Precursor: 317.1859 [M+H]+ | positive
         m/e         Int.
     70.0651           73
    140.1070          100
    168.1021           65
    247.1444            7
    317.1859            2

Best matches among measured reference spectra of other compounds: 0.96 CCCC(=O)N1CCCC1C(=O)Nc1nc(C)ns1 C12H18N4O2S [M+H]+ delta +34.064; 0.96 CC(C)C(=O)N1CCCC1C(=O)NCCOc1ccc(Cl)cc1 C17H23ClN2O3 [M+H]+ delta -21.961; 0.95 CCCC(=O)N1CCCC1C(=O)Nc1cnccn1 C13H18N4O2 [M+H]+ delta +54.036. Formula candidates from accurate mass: C18H24N2O3 (-0.2 ppm), C9H26FN6O3P (-0.6 ppm), C10H26ClFN6O2 (-1.1 ppm); 14 CHNOPSFCl formulas within 5 ppm. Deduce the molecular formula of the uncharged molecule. C18H24N2O3. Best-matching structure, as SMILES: CCCC(=O)N1CCCC1C(=O)NC1COc2ccccc2C1. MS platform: Orbitrap ID-X. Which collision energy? NCE 20.
